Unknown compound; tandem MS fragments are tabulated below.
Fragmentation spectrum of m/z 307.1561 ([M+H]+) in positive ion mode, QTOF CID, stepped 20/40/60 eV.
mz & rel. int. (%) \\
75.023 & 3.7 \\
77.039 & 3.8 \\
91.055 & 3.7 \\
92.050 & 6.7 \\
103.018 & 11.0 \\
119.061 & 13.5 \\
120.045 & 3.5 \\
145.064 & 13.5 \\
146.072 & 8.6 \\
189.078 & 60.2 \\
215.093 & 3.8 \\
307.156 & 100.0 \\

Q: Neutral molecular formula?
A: C18H18N4O
Q: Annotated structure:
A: Cc1ccccc1C(C)NC(=O)c1ccc(-n2cncn2)cc1
